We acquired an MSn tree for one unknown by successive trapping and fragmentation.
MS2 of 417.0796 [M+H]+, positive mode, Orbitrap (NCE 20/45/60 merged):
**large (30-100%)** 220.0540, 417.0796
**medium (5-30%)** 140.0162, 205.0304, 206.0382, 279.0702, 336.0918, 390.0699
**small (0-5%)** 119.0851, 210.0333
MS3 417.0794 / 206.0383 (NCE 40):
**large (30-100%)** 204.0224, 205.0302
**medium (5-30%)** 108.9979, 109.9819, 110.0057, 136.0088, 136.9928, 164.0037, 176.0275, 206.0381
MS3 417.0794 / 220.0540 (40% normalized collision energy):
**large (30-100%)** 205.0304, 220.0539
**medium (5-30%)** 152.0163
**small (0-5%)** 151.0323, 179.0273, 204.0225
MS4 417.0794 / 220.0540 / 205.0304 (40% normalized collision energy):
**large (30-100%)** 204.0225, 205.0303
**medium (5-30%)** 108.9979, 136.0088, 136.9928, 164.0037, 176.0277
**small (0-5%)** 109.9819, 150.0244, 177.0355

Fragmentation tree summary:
C17H17N6O3S2+, minus C8H9N3O2S gives C9H8N3OS+
{"formula": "C17H16N6O3S2", "class": "Amines", "smiles": "CN1C(=O)c2sccc2N(C)c2nc(Nc3ccc(S(N)(=O)=O)cc3)ncc21", "name": "XMU-MP-1"}
